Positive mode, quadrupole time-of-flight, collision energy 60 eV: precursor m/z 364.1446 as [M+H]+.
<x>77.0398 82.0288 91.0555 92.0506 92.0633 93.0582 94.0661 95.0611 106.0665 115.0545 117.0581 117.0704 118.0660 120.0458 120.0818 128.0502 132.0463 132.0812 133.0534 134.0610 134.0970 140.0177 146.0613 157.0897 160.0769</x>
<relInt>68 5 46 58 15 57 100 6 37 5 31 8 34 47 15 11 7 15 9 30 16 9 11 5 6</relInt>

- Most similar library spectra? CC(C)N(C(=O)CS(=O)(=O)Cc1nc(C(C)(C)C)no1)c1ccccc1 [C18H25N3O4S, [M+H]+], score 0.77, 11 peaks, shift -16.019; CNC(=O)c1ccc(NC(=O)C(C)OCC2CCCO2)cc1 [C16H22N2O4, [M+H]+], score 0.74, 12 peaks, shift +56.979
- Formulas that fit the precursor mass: C16H21N5O3S (+2.2 ppm), C21H18FN3O2 (-2.7 ppm), C12H21N5O8 (-4.7 ppm), C11H27FN3O5PS (-5.5 ppm); 84 CHNOPSFCl formulas within 10 ppm
- So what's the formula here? C16H21N5O3S
- Precursor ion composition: C16H22N5O3S+
- Annotate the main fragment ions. 120.0458 C7H6NO+, 94.0661 C6H8N+, 93.0582 C6H7N+, 92.0506 C6H6N+, 77.0398 C6H5+
- Structure, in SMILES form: CC(C)N(C(=O)CS(=O)(=O)Cc1nnnn1C1CC1)c1ccccc1
